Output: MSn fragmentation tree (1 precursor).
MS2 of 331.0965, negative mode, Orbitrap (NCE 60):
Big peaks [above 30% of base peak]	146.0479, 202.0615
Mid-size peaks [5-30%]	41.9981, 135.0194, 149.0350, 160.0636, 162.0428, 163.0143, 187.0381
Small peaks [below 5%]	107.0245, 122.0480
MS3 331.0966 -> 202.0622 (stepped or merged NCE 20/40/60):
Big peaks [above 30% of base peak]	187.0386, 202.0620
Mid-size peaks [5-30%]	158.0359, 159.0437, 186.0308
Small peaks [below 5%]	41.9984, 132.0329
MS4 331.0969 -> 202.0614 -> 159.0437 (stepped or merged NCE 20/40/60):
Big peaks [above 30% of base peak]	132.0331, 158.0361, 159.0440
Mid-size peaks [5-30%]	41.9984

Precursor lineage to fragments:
C16H16ClN4O2- -(C6H8ClN)-> C10H8N3O2- -(C2H3O)-> C8H5N3O-
{"adduct": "[M-H]-", "formula": "C16H17ClN4O2", "smiles": "c12ccc(C(=O)N(C)Cc3cc(Cl)cn3C)cc1n(C)c(=O)[nH]2"}
